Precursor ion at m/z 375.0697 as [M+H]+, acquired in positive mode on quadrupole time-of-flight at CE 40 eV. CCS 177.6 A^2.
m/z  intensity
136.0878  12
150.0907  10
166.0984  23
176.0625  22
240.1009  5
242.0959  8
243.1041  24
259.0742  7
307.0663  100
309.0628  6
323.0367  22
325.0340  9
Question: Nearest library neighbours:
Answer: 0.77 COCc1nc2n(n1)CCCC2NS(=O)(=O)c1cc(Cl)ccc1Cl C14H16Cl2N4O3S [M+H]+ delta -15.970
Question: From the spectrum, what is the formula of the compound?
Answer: C14H16ClFN4O3S
Question: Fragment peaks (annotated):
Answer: 323.0367 C13H12ClN4O2S+; 307.0663 C13H12FN4O2S+
Question: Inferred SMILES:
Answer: N(C1CCCn2nc(COC)nc21)S(=O)(=O)c1c(F)cccc1Cl
Question: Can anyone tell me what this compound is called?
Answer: 2-chloro-6-fluoro-N-[2-(methoxymethyl)-5H,6H,7H,8H-[1,2,4]triazolo[1,5-a]pyridin-8-yl]benzene-1-sulfonamide
